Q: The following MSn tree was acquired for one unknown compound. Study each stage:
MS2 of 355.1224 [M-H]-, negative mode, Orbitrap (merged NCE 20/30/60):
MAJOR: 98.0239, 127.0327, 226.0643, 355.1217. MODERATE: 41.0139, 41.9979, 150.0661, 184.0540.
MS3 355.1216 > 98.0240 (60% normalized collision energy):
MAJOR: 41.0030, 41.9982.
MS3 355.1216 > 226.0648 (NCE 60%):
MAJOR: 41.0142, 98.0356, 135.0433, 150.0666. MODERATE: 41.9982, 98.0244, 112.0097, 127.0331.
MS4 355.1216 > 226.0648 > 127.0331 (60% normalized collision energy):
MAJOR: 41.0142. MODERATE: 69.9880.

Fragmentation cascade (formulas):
C18H19N4O2S- -(C14H15N3S)-> C4H4NO2-
C18H19N4O2S- -(C9H7N)-> C9H12N3O2S- -(C4H5NO2)-> C5H7N2S-
{"formula": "C18H20N4O2S", "smiles": "N(C(=O)C(Cc1c[nH]c2ccccc12)NC(C)=O)c1nc(C)c(C)s1"}
